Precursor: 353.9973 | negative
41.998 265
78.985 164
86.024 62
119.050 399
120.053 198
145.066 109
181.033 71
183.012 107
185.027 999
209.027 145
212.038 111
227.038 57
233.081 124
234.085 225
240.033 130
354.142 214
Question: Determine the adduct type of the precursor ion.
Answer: [M-H]-
Question: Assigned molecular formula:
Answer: C12H15Cl2NO5S
Question: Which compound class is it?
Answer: Benzenesulfonyl compounds
Question: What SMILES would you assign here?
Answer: CS(=O)(=O)c1ccc(C(O)C(CO)NC(=O)C(Cl)Cl)cc1
Question: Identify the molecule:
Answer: thiamphenicol
Question: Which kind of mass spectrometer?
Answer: Orbitrap ID-X
Question: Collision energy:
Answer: 30% (normalized)
